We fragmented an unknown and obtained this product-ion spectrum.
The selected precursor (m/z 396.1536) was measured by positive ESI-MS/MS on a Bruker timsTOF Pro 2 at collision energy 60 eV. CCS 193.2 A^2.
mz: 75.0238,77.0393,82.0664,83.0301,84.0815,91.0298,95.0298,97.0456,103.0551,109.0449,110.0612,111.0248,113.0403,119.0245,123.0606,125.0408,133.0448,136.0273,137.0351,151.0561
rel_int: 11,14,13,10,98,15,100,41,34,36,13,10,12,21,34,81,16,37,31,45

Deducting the [M+H]+ adduct from the precursor gives 396.1536 - 1.0073 = 395.1463 Da.
Of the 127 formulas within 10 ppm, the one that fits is C19H20F3N3O3 (+1.6 ppm, RDBE 10).
MS2 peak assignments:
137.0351 C6H5N2O2+, loss of C13H16F3NO
136.0273 C6H4N2O2+, loss of C13H17F3NO
133.0448 C9H6F+, loss of C10H15F2N3O3
123.0606 C8H8F+, loss of C11H13F2N3O3
119.0245 C6H3N2O+, loss of C13H18F3NO2
109.0449 C7H6F+, loss of C12H15F2N3O3; fluorobenzyl
84.0815 C5H10N+, loss of C14H11F3N2O3; tetrahydropyridinium (piperidine type)
Note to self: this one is O=C(Nc1cccnc1OCC(F)F)N1CCC(Oc2ccc(F)cc2)CC1, C19H20F3N3O3.
